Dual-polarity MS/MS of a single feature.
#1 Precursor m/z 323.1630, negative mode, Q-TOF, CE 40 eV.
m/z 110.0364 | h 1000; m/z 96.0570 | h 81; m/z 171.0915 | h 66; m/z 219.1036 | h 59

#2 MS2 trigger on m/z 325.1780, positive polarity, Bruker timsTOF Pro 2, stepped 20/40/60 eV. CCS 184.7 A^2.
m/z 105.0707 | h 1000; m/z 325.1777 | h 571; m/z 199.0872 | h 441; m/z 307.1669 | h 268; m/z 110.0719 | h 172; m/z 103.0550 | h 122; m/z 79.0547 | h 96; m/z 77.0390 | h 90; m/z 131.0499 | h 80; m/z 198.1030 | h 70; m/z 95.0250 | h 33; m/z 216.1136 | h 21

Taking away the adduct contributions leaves 324.1703 from 323.1630 as [M-H]-, 324.1707 from 325.1780 as [M+H]+.
- Give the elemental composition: C17H20N6O
- Which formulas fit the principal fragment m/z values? from the [M-H]- precursor, 171.0915 C11H11N2-, 110.0364 C4H4N3O-, 96.0570 C4H6N3-
- Tentative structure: CCc1nc(CNC(=O)c2ccn(CCc3ccccc3)n2)n[nH]1
